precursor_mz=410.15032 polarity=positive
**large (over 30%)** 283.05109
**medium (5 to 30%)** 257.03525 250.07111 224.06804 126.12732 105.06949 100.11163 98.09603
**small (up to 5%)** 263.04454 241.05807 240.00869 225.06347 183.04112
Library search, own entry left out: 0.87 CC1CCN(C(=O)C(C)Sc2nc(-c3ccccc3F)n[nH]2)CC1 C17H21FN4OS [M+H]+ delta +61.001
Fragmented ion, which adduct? [M+H]+
Candidate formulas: C20H22F3N3OS (-1.3 ppm), C12H24ClF4N7S (-2.0 ppm), C22H26ClF2NS (-3.0 ppm), C15H17F6N7 (-4.7 ppm), C16H24N7O2PS (-4.7 ppm); 77 CHNOPSFCl formulas within 5 ppm
Give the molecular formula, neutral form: C20H22F3N3OS
Give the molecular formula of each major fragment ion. 283.05109 C13H10F3N2S+; 257.03525 C11H8F3N2S+; 126.12732 C8H16N+; 100.11163 C6H14N+; 98.09603 C6H12N+
Proper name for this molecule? 1-(3-methylpiperidin-1-yl)-2-{[4-phenyl-6-(trifluoromethyl)pyrimidin-2-yl]sulfanyl}propan-1-one
What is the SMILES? C1CCC(C)CN1C(=O)C(C)Sc1nc(-c2ccccc2)cc(C(F)(F)F)n1
MS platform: Orbitrap ID-X
Collision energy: 60% (normalized)
